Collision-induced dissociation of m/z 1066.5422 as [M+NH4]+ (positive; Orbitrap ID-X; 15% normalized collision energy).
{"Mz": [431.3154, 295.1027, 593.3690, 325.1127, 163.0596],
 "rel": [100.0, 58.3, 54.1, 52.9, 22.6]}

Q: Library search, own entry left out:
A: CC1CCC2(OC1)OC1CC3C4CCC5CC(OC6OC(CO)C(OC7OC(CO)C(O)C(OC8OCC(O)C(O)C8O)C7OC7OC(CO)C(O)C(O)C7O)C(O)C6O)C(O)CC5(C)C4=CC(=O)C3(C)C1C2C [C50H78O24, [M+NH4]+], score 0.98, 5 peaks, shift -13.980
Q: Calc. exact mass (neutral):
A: 1048.5090
Q: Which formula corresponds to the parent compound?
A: C50H80O23
Q: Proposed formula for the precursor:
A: C50H84NO23+
Q: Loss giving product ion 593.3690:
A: C17H31NO14
Q: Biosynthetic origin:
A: Terpenoids / Steroids / Spirostane steroids
Q: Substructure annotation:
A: ketone, alcohol, glycoside, steroid-type tetracycle
Q: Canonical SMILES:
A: CC1CCC2(OC1)OC1CC3C4CCC5CC(OC6OC(CO)C(OC7OC(CO)C(O)C(OC8OCC(O)C(O)C8O)C7OC7OC(CO)C(O)C(O)C7O)C(O)C6O)CCC5(C)C4CC(=O)C3(C)C1C2C
Q: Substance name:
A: Terrestrosin D
Q: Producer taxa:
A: Tribulus terrestris, Chlorophytum malayense, among others
